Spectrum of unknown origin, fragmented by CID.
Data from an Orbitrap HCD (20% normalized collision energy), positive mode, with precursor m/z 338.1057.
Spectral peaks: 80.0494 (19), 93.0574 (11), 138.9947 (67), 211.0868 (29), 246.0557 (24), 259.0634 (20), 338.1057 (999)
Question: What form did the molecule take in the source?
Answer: [M+H]+
Question: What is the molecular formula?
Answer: C19H16ClN3O
Question: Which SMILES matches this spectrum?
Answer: O=C(Nc1cccc(NCc2ccncc2)c1)c1ccccc1Cl
